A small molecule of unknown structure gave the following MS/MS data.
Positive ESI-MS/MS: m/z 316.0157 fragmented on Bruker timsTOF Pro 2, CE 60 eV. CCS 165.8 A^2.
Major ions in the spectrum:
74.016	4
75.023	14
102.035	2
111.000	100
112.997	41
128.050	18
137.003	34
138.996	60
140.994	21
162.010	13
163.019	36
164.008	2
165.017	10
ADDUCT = [M+H]+
NEUTRAL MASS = 315.0081
PRECURSOR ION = C11H11ClN3O4S+
FRAGMENTS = 163.019 C4H7N2O3S+; 111.000 C6H4Cl+; 75.023 C6H3+; 74.016 C6H2+
FORMULA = C11H10ClN3O4S
RDBE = 8
SMILES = c1cc(Cl)ccc1-c1nc(CS(=O)(=O)CC(N)=O)no1
